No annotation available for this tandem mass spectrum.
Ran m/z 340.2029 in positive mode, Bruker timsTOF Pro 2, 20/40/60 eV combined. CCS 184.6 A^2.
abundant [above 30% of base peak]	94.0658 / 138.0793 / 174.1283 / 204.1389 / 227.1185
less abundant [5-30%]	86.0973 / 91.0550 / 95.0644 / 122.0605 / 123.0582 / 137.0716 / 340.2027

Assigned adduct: [M+H]+. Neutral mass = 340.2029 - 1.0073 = 339.1956 Da.
Candidate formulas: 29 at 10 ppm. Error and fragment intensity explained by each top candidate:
C11H27FN7O2P +2.5 ppm, 81%
C20H25N3O2 +2.8 ppm, 90%
C10H23F2N9O2 +4.0 ppm, 81%
C15H26ClN7 +5.3 ppm, 90%
C13H22FN9O +7.3 ppm, 90%
While C20H25N3O2 and C15H26ClN7 explain an equal share of the peaks, the assignment goes to C20H25N3O2 (+2.8 ppm, RDBE 10).
Can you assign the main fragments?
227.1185 C14H15N2O+, loss of C6H11NO
204.1389 C13H18NO+, loss of C7H8N2O
174.1283 C12H16N+, loss of C8H10N2O2
138.0793 C7H10N2O+, loss of C13H16NO
94.0658 C6H8N+, loss of C14H18N2O2
91.0550 C7H7+, loss of C13H19N3O2; benzyl/tropylium
86.0973 C5H12N+, loss of C15H14N2O2
In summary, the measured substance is c1ccccc1C(NCc1ccn(C)c(=O)c1)C(=O)N1CCCCC1, of composition C20H25N3O2.
